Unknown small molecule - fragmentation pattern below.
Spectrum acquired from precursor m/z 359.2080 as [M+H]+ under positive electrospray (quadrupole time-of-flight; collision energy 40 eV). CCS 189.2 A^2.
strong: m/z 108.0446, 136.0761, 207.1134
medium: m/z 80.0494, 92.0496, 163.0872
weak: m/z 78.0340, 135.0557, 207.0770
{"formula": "C19H26N4O3", "groups": "amide, pyridine, pyrazole", "smiles": "CCOc1ncccc1CNC(=O)c1nn(CC)c2c1CC(C)OC2C"}
